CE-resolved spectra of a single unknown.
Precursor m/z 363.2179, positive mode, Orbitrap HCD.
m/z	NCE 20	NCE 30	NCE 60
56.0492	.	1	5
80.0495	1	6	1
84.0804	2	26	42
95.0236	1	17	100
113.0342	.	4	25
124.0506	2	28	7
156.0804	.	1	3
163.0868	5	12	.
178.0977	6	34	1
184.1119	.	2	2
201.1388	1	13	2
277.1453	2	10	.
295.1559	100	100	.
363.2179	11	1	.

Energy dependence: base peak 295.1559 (C17H19N4O+) at low CE -> 95.0236 (C4H3N2O+) at high CE.
Adduct	[M+H]+
Formula	C22H26N4O
Smiles	O=C(c1ccnn1C1CCCC1)N1CCC(c2c[nH]c3ccccc23)CC1
